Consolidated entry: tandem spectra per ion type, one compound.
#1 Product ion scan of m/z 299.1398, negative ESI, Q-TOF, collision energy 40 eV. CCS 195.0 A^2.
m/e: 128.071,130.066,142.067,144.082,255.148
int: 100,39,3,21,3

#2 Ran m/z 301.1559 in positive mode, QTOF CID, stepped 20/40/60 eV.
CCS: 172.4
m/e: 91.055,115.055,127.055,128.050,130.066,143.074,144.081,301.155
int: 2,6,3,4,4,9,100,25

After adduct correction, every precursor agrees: 300.1471 from 299.1398 as [M-H]-; 300.1486 from 301.1559 as [M+H]+.
Q: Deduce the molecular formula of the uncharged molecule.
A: C17H20N2O3
Q: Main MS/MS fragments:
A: from the [M-H]- precursor, 144.082 C10H10N-, 142.067 C10H8N-, 130.066 C9H8N-, 128.071 C6H10NO2-
Q: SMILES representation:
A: Cc1cn(CC(=O)N2CCC(C(=O)O)CC2)c2ccccc12
Q: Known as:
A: 1-[2-(3-methyl-1H-indol-1-yl)acetyl]piperidine-4-carboxylic acid
